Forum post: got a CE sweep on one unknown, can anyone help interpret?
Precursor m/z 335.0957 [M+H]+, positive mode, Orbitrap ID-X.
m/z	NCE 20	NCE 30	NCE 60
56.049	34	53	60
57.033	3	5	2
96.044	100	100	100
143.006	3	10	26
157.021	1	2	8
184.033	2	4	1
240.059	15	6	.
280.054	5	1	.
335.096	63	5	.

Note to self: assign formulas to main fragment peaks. 240.059 C12H12ClFNO+, 143.006 C7H5ClF+, 96.044 C5H6NO+, 56.049 C3H6N+. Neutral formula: C17H16ClFN2O2. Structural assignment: O=C(CCc1ccc(F)c(Cl)c1)N1CC(Oc2ccncc2)C1.
